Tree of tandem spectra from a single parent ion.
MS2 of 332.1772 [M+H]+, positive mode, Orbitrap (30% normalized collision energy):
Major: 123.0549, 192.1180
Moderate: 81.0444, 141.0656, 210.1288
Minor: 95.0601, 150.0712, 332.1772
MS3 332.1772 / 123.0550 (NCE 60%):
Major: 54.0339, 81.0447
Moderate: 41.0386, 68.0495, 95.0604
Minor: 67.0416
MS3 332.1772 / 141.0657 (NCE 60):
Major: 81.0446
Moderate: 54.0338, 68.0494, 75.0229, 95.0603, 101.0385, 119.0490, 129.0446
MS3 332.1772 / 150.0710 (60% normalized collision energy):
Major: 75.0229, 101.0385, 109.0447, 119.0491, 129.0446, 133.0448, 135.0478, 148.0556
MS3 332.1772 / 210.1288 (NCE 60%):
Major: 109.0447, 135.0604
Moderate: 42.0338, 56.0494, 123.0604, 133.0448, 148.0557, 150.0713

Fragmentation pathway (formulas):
C18H23FN3O2+, minus C12H16FNO gives C6H7N2O+
C18H23FN3O2+, minus C9H14N2O2 gives C9H9FN+
C18H23FN3O2+, minus C6H6N2O gives C12H17FNO+
- Based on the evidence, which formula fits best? C18H22FN3O2
- Give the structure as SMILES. O=C(CCc1cnc[nH]1)N1CCC(O)(Cc2ccccc2F)CC1
